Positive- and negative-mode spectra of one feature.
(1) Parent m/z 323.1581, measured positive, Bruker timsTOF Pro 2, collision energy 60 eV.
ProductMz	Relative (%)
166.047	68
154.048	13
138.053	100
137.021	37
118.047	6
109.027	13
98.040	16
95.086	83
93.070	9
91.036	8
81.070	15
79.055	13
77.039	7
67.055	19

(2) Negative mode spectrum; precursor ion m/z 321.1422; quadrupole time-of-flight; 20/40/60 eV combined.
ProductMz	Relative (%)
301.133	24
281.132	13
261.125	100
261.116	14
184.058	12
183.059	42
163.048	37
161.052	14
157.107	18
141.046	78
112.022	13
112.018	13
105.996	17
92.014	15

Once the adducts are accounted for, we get 322.1508 from 323.1581 as [M+H]+, 322.1495 from 321.1422 as [M-H]-.
Question: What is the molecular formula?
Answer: C14H21F3N2O3
Question: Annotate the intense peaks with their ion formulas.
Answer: from the [M+H]+ precursor, 166.047 C6H7F3NO+, 138.053 C5H7F3N+, 137.021 C5H4F3O+, 95.086 C7H11+, 67.055 C5H7+
Question: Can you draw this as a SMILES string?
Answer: NC(=O)C1CN(C(=O)CC2(O)CCCCC2)CC1C(F)(F)F
